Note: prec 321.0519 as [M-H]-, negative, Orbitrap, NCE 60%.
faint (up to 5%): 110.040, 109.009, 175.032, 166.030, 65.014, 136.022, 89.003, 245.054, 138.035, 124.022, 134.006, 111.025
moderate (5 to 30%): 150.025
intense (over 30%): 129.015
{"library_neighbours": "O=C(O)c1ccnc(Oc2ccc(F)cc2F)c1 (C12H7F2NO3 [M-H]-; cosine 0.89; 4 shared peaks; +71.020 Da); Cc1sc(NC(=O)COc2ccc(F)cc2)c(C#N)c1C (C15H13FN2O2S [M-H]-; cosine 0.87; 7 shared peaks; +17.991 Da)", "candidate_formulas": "C9H20ClFN2O3S2 (+1.2 ppm), C15H12F2N2O2S (+1.3 ppm), C13H17F2O3PS (-3.8 ppm), C11H11N6O4P (+3.8 ppm), C18H11FN2OS (+4.9 ppm); 45 CHNOPSFCl formulas within 5 ppm", "formula": "C15H12F2N2O2S", "smiles": "Cc1sc(NC(=O)COc2ccc(F)cc2F)c(C#N)c1C"}
